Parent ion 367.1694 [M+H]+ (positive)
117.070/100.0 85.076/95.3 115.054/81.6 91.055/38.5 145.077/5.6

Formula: C18H26N2O4S
Fragments: 117.070 C9H9+, 115.054 C9H7+, 91.055 C7H7+, 85.076 C4H9N2+
Rdbe: 7
Name: 2-methylpropyl 4-(2,3-dihydro-1H-indene-5-sulfonyl)piperazine-1-carboxylate
Smiles: C(=O)(OCC(C)C)N1CCN(S(=O)(=O)c2ccc3c(c2)CCC3)CC1
Instrument: Bruker timsTOF Pro 2
Collision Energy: 60 eV
Ccs: 187.6
